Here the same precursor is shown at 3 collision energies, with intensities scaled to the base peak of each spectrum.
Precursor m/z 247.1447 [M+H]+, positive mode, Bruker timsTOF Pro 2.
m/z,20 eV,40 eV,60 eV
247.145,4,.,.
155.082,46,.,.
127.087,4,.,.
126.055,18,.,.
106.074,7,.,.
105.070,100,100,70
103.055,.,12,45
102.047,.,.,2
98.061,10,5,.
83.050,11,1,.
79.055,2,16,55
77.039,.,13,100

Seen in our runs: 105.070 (C8H9+) tops the low-energy scan, 77.039 (C6H5+) tops the high-energy scan.
Give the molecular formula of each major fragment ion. 155.082 C7H11N2O2+, 126.055 C6H8NO2+, 105.070 C8H9+, 103.055 C8H7+, 98.061 C5H8NO+, 83.050 C5H7O+, 79.055 C6H7+, 77.039 C6H5+. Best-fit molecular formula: C14H18N2O2. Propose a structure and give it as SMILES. C1(=O)C(C)C(C)NC(=O)N1Cc1cccc(C)c1.
